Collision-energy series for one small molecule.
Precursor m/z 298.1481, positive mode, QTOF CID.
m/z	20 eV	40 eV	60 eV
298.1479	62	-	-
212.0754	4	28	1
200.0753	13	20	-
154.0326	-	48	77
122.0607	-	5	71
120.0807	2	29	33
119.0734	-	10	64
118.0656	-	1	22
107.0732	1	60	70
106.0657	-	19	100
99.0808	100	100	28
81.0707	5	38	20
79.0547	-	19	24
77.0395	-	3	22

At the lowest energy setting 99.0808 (C6H11O+) is the base peak; at the highest, 106.0657 (C7H8N+) is.
Adduct: [M+H]+
Formula: C15H23NO3S
Smiles: CCS(=O)(=O)c1ccc(N(C)CC2CCOCC2)cc1
